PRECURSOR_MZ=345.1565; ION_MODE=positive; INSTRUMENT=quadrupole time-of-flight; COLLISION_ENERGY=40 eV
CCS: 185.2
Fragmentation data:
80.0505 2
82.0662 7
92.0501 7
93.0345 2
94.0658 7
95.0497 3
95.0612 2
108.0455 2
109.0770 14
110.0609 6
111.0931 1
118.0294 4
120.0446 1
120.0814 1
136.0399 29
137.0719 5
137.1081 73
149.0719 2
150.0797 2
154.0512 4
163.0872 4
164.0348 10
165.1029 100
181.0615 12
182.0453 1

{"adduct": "[M+H]+", "formula": "C17H20N4O4", "fragments": "181.0615 C8H9N2O3+, 165.1029 C9H13N2O+, 164.0348 C8H6NO3+, 137.1081 C8H13N2+, 136.0399 C7H6NO2+, 109.0770 C6H9N2+, 94.0658 C6H8N+, 92.0501 C6H6N+", "smiles": "CCc1n[nH]c(=O)c(CNC(=O)c2ccc(C(=O)O)c(C)n2)c1CC"}
